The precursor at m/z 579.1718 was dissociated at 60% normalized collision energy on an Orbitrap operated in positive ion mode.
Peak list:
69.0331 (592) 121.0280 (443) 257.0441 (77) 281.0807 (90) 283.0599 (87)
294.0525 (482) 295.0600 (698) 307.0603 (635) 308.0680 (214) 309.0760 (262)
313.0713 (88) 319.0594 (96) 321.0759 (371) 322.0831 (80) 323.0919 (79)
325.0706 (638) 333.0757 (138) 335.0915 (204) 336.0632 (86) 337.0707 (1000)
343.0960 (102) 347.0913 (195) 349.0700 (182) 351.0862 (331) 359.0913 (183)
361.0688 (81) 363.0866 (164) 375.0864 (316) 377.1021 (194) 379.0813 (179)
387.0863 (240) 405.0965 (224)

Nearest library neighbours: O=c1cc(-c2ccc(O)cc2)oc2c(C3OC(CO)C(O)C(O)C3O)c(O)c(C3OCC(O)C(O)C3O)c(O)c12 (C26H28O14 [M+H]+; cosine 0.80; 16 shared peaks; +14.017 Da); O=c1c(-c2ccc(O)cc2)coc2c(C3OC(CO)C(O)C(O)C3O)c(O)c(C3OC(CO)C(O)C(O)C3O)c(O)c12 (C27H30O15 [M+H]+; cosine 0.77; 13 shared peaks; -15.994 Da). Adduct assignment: [M+H]+. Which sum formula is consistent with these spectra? C27H30O14. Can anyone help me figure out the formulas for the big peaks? 351.0862 C20H15O6+, 337.0707 C19H13O6+, 325.0706 C18H13O6+, 321.0759 C19H13O5+, 307.0603 C18H11O5+, 295.0600 C17H11O5+, 294.0525 C17H10O5+, 69.0331 C4H5O+. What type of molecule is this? Flavonoids. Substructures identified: phenol; alcohol; benzene ring. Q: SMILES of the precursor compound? CC1OC(c2c(O)c(C3OC(CO)C(O)C(O)C3O)c3oc(-c4ccc(O)cc4)cc(=O)c3c2O)C(O)C(O)C1O. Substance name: Isoviolanthin. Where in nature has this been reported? Angiopteris evecta.
